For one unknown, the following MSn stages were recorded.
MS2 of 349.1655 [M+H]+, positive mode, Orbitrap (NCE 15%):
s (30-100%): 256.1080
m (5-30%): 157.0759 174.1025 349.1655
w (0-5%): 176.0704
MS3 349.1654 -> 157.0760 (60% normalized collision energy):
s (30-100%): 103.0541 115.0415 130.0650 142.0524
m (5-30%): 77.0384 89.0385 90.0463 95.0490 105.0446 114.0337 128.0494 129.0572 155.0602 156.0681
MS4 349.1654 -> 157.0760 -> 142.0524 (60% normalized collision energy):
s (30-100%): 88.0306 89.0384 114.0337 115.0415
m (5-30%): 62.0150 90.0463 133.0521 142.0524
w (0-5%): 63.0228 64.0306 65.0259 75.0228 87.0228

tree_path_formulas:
C20H21N4O2+ -(C10H12N2O2)-> C10H9N2+ -(CH3)-> C9H6N2+
FORMULA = C20H20N4O2
SMILES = Cc1[nH]c2ccccc2c1C=NNC(=O)CCC(=O)Nc1ccccc1
